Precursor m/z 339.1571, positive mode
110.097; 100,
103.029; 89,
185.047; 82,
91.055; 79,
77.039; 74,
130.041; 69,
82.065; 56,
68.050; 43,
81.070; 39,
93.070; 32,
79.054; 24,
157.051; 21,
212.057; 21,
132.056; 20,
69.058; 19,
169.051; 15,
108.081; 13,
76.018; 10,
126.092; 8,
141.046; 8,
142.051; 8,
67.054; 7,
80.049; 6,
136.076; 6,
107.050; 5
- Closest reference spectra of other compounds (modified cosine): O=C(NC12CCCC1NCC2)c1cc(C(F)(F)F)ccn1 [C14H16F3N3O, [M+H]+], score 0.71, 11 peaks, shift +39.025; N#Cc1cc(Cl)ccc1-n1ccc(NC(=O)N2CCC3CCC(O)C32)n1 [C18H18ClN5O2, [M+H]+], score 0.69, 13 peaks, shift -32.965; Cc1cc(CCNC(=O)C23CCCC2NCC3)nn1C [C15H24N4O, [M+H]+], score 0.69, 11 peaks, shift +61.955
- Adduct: [M+H]+
- What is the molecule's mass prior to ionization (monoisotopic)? 338.1491
- Composition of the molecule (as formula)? C17H18N6O2
- Give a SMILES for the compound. N#Cc1cccnc1-n1cc(NC(=O)N2CCC3CCC(O)C32)cn1
- Instrument: Bruker timsTOF Pro 2
- Which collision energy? 60 eV
- CCS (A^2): 182.3
